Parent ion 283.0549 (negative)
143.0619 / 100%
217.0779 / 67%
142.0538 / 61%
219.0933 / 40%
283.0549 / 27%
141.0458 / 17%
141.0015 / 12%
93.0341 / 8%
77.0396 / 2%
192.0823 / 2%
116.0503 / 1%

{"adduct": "[M-H]-", "formula": "C15H12N2O2S", "fragments": "143.0619 C9H7N2-, 142.0538 C9H6N2-, 141.0458 C9H5N2-", "smiles": "O=S(=O)(Nc1ccc2ncccc2c1)c1ccccc1", "instrument": "Bruker timsTOF Pro 2", "collision_energy": "40 eV", "ccs": "163.2"}
